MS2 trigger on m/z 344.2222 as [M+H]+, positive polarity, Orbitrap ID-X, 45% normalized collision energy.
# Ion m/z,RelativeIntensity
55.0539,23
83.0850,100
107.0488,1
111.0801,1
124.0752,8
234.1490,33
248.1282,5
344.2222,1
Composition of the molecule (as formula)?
C21H29NO3
Compound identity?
4-[(cyclohexylcarbonyl)amino]-3-methylphenyl cyclohexanecarboxylate
Top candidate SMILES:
Cc1cc(OC(=O)C2CCCCC2)ccc1NC(=O)C1CCCCC1
